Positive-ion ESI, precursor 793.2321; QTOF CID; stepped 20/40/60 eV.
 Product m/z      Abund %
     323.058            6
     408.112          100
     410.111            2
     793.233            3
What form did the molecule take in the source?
[2M+Na]+
Empirical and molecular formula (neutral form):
C18H19N5O3S
